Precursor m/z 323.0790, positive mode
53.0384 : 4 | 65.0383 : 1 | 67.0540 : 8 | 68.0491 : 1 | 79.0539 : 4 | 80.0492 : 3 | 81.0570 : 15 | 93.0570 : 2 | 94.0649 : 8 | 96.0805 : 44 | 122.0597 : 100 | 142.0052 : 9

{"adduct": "[M+H]+", "formula": "C15H15ClN2O4", "precursor_ion": "C15H16ClN2O4+", "fragments": "142.0052 C6H5ClNO+; 122.0597 C7H8NO+; 96.0805 C6H10N+; 94.0649 C6H8N+; 81.0570 C5H7N+", "smiles": "Cc1cc(C(=O)Nc2ccc(OCC(=O)O)c(Cl)c2)c(C)[nH]1", "instrument": "Orbitrap ID-X", "collision_energy": "NCE 60"}
